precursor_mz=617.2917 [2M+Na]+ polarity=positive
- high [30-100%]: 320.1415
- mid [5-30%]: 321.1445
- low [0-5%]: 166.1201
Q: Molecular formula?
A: C14H23N3O2S
Q: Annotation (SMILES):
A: COC1(C)CCCN(C(=O)NCCc2nccs2)CC1
Q: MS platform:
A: Bruker timsTOF Pro 2
Q: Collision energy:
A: 40 eV
Q: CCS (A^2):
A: 244.4
